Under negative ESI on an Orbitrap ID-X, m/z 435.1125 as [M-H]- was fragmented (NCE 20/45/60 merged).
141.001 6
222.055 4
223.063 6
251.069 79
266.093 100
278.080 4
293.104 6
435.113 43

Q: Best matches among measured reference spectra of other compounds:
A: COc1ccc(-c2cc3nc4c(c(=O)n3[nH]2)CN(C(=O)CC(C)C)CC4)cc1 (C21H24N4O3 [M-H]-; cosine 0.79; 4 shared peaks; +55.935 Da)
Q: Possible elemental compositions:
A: C14H30ClN2O7PS (-0.5 ppm), C22H20N4O4S (-1.7 ppm), C15H22F5N2O5P (+2.6 ppm); 137 CHNOPSFCl formulas within 5 ppm
Q: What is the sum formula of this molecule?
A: C22H20N4O4S
Q: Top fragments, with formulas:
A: 293.104 C16H13N4O2-, 266.093 C15H12N3O2-, 141.001 C6H5O2S-
Q: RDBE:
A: 15
Q: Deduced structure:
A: COc1ccc(-c2cc3nc4c(c(=O)n3[nH]2)CN(S(=O)(=O)c2ccccc2)CC4)cc1
